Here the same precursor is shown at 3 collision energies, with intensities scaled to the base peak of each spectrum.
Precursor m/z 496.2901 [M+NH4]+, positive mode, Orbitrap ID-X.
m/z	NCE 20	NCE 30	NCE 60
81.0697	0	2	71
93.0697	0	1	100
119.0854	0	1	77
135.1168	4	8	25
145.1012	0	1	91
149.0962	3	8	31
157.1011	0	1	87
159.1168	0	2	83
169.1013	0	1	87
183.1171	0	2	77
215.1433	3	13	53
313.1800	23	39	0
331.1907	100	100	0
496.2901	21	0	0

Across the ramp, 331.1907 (C20H27O4+) is the base peak at the low end and 93.0697 (C7H9+) at the high end.
Question: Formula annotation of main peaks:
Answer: 331.1907 C20H27O4+; 313.1800 C20H25O3+; 215.1433 C15H19O+; 183.1171 C14H15+; 169.1013 C13H13+; 159.1168 C12H15+; 157.1011 C12H13+; 149.0962 C10H13O+
Question: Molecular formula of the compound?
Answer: C26H38O8
Question: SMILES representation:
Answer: C1CC2(C)C3CCCC4(CO4)C3(C)C(OC(C)=O)C(OC(=O)C(C)C)C2(C)OC12COC(=O)C2
